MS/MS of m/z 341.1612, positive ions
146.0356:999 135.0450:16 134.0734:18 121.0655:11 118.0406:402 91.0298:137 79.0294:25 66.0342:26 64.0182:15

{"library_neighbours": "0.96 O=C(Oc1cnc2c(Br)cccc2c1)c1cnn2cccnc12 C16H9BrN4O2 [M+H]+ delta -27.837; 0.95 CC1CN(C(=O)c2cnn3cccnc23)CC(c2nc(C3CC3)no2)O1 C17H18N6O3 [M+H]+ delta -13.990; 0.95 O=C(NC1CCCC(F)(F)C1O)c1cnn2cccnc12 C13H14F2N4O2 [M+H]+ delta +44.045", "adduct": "[M+H]+", "neutral_mass": "340.1535", "candidate_formulas": "C17H28Cl2F2 (+0.9 ppm), C18H20N4O3 (+1.1 ppm), C15H24ClF3N2O (+2.9 ppm), C16H25N2O4P (-3.7 ppm), C15H26F2O4S (+5.7 ppm); 51 CHNOPSFCl formulas within 10 ppm", "formula": "C18H20N4O3", "groups": "amide; methoxy; benzene ring; pyrazole; pyrimidine", "smiles": "COc1ccc(CCN(C)C(=O)c2cnn3cccnc23)cc1OC", "instrument": "Bruker timsTOF Pro 2", "collision_energy": "60 eV", "ccs": "168.3"}
